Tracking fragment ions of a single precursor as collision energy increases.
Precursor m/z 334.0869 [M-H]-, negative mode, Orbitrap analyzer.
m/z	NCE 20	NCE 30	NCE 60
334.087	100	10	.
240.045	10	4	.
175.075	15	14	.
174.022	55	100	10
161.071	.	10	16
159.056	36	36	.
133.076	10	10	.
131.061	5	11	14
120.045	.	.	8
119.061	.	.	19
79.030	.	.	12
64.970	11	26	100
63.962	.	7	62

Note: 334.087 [C15H16N3O4S-] is the top peak at low CE, replaced by 64.970 [HO2S-] once the energy is high.
- Main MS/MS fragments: 240.045 C9H10N3O3S-, 174.022 C6H8NO3S-, 161.071 C9H9N2O-, 159.056 C9H7N2O-, 133.076 C8H9N2-, 131.061 C8H7N2-, 119.061 C7H7N2-, 79.030 C4H3N2-
- So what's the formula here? C15H17N3O4S
- In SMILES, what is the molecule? Cc1ccc(CNS(=O)(=O)c2ccc(-c3n[nH]c(C)c3C)o2)o1
- Identity: 5-(3,4-DIMETHYL-1H-PYRAZOL-5-YL)-N-[(5-METHYLFURAN-2-YL)METHYL]FURAN-2-SULFONAMIDE
